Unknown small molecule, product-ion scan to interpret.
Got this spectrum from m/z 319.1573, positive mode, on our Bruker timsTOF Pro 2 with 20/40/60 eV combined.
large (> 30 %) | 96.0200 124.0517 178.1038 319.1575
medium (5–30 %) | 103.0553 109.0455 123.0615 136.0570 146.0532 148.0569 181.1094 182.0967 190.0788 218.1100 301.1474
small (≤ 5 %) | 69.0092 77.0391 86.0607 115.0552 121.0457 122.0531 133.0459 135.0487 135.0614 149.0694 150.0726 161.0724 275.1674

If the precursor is [M+H]+, then M = 319.1573 - 1.0073 = 318.1500 Da.
36 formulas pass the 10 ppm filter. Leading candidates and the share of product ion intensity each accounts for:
C13H20F2N4O3 -1.0 ppm, 87%
C16H19FN4O2 +2.6 ppm, 99%
C9H16F2N10O +7.4 ppm, 99%
C11H22N6O3S +8.2 ppm, 87%
Fragment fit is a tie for C16H19FN4O2 and C9H16F2N10O. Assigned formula C16H19FN4O2 (+2.6 ppm, RDBE 9).
Formulas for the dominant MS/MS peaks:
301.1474 C16H18FN4O+, loss of water (H2O)
178.1038 C11H13FN+, loss of C5H7N3O2
146.0532 C10H7F+, loss of C6H13N4O2
123.0615 C8H8F+, loss of C8H12N4O2
109.0455 C7H6F+, loss of C9H14N4O2; fluorobenzyl
Fragments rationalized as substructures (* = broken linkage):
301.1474 *C(C)CN(CC(*)c1ccc(F)cc1)C(=O)c1cnn(CC)n1
123.0615 *CC(*)c1ccc(F)cc1
109.0455 *C(*)c1ccc(F)cc1
Record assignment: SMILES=CCn1ncc(C(=O)N2CC(C)OC(c3ccc(F)cc3)C2)n1; formula=C16H19FN4O2
Similar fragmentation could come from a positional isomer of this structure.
